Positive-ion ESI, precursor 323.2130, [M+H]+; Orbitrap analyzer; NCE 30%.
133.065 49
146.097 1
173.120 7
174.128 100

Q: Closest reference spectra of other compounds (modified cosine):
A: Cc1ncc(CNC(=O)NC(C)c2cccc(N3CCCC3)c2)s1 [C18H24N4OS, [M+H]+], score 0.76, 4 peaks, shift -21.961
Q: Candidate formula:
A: C21H26N2O
Q: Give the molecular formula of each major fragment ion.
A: 174.128 C12H16N+, 173.120 C12H15N+, 133.065 C9H9O+
Q: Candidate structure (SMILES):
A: Cc1ccc(C(=O)NCCc2ccc3c(c2)CCCN3C)cc1C
